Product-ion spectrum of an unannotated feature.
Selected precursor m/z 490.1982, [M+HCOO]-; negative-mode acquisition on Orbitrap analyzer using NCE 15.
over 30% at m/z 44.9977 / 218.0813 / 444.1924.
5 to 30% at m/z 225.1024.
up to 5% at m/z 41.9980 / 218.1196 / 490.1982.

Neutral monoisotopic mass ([M+HCOO]-): 490.1982 - 44.9982 = 445.2000 Da
Even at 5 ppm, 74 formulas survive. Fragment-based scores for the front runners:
C18H28F5N3O4 0.0 ppm, 100%
C26H27N3O4 -0.4 ppm, 100%
C16H25F2N9O4 +0.5 ppm, 100%
C18H31N5O6S +1.1 ppm, 100%
C21H28ClN7O2 +1.6 ppm, 100%
Fragment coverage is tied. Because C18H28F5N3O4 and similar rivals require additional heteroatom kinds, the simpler C26H27N3O4 is chosen (-0.4 ppm; RDBE 15).
Key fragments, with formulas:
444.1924 C26H26N3O4-, loss of formic acid from the adduct (CH2O2)
225.1024 C14H13N2O-, loss of C13H15NO5
218.0813 C12H12NO3-, loss of C15H16N2O3
Substructure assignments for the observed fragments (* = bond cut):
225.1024 *NC(=O)NC(c1ccccc1)c1ccccc1
218.0813 *C1CC(=O)N(c2ccc(OC)c(OC)c2)C1
Match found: C26H27N3O4 / COc1ccc(N2CC(NC(=O)NC(c3ccccc3)c3ccccc3)CC2=O)cc1OC
